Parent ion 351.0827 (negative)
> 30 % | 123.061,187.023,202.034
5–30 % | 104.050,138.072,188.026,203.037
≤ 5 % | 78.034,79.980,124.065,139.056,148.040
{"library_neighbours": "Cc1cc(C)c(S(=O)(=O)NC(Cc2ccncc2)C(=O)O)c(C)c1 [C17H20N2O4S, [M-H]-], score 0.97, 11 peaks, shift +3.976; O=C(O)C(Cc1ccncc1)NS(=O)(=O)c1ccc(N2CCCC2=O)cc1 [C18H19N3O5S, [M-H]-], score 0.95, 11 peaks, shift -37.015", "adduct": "[M-H]-", "formula": "C16H17FN2O4S", "groups": "carboxylic acid; sulfonamide; benzene ring; pyridine; aryl fluoride", "smiles": "Cc1cc(S(=O)(=O)NC(Cc2ccncc2)C(=O)O)cc(C)c1F", "instrument": "Bruker timsTOF Pro 2", "collision_energy": "40 eV", "ccs": "180.6"}
